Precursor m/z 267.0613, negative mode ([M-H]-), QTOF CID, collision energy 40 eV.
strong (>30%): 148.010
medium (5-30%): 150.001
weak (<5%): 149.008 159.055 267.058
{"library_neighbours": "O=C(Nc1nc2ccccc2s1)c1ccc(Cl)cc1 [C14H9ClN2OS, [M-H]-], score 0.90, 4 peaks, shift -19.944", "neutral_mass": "268.0670", "formula": "C15H12N2OS", "smiles": "Cc1cccc(C(=O)Nc2nc3ccccc3s2)c1"}
